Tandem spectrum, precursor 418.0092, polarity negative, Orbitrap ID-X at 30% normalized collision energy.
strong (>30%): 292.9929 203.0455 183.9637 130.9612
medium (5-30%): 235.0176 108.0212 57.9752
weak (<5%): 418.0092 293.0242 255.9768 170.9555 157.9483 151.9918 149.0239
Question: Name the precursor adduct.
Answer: [M-H]-
Question: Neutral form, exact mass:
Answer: 419.0165
Question: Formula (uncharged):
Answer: C18H14ClN3O3S2
Question: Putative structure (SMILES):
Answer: O=C(Nc1nnc(SCc2ccccc2Cl)s1)C1COc2ccccc2O1
